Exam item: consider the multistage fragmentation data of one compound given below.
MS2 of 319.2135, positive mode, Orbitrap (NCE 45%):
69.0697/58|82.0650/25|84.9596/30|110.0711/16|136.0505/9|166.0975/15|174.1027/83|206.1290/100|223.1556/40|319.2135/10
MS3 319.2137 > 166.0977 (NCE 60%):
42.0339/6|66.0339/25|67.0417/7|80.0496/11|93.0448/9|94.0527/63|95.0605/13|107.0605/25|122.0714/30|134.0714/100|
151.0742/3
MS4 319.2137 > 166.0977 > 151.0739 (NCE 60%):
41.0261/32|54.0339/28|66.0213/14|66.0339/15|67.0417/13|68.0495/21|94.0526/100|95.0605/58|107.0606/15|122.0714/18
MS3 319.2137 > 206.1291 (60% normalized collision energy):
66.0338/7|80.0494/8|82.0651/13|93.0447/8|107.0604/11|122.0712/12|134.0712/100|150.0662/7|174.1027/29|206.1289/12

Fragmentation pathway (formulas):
C17H27N4O2+ -(C9H15NO)-> C8H12N3O+ -(CH3)-> C7H9N3O+
C17H27N4O2+ -(C6H11NO)-> C11H16N3O+
ADDUCT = [M+H]+
FORMULA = C17H26N4O2
SMILES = COC1CC(CNC(=O)C2CCCC2)N(c2cc(C)ncn2)C1
